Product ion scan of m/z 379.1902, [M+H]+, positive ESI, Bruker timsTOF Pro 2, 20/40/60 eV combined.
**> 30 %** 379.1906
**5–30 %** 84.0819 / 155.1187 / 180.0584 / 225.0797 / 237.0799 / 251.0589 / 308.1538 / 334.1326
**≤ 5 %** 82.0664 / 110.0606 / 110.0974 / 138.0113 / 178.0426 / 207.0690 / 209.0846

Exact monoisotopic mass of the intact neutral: 378.1823. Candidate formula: C19H27ClN4O2. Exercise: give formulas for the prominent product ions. 237.0799 C12H14ClN2O+; 180.0584 C10H11ClN+; 84.0819 C5H10N+. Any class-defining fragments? 84.0819 = tetrahydropyridinium (piperidine type). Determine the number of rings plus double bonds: 8. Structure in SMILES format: CCNC(=O)N1CCC(NC2CCCN(c3ccccc3Cl)C2=O)CC1.
